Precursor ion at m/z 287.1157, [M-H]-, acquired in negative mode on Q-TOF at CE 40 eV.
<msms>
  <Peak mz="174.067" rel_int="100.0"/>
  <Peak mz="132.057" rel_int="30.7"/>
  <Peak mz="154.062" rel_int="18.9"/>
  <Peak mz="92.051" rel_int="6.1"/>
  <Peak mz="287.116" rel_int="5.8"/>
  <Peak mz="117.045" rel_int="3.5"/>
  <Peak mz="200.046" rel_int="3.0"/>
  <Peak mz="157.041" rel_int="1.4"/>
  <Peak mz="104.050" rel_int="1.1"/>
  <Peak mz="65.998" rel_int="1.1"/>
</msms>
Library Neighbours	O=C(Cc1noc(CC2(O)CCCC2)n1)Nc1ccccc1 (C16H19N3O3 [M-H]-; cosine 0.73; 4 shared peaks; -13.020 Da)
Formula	C14H16N4O3
Fragments	174.067 C9H8N3O-, 154.062 C6H8N3O2-, 132.057 C7H6N3-
Smiles	O=C(Cc1noc(C2CNCCO2)n1)Nc1ccccc1
